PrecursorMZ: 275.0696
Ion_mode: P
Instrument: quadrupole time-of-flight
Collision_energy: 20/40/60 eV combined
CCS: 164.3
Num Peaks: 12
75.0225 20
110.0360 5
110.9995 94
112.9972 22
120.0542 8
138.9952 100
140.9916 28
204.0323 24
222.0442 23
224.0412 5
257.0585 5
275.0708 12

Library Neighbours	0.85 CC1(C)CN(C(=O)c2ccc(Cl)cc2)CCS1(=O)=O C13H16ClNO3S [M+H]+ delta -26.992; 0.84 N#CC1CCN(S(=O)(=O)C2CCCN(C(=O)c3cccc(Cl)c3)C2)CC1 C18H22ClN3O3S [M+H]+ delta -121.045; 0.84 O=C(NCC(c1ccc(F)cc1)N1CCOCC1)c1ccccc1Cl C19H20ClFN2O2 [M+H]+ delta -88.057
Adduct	[M+H]+
Candidate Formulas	C13H11ClN4O (+0.7 ppm), C8H16FO7P (+2.0 ppm), C8H11ClF4N4 (+5.4 ppm), C8H11FN6O2S (-9.1 ppm); 46 CHNOPSFCl formulas within 10 ppm
Formula	C13H11ClN4O
Fragments	222.0442 C10H9ClN3O+; 204.0323 C10H7ClN3+; 138.9952 C7H4ClO+; 110.9995 C6H4Cl+; 75.0225 C6H3+
Name	4-chloro-N-[1-(2-cyanoethyl)-1H-pyrazol-3-yl]benzamide
Smiles	N#CCCn1ccc(NC(=O)c2ccc(Cl)cc2)n1
